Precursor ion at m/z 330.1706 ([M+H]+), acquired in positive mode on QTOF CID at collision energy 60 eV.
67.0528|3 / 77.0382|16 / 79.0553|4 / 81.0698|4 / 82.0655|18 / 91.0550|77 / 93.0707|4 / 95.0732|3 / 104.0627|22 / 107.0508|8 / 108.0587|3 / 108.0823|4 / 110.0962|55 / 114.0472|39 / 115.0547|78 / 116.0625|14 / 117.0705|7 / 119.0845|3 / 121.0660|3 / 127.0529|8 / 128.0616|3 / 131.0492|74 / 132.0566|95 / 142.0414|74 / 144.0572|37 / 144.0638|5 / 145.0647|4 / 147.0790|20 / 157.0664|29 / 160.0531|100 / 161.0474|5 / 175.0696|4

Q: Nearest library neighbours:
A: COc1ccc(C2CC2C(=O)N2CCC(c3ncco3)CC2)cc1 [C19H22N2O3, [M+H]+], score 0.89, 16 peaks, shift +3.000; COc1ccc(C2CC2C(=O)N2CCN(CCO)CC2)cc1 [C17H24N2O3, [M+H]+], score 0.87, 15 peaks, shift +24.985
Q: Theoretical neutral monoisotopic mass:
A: 329.1627
Q: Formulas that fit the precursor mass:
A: C19H23NO4 (+1.9 ppm), C9H24FN7O3S (-3.7 ppm), C14H23F4NO3 (+5.8 ppm), C14H21F2N5O2 (-9.1 ppm); 35 CHNOPSFCl formulas within 10 ppm
Q: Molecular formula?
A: C19H23NO4
Q: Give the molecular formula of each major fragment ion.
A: 160.0531 C10H8O2+, 142.0414 C10H6O+, 132.0566 C9H8O+, 131.0492 C9H7O+, 115.0547 C9H7+, 114.0472 C9H6+, 110.0962 C7H12N+, 91.0550 C7H7+
Q: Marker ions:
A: 91.0550 = benzyl/tropylium
Q: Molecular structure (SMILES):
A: COc1ccc(C2CC2C(=O)N2CCC3(C(=O)O)CCCC23)cc1
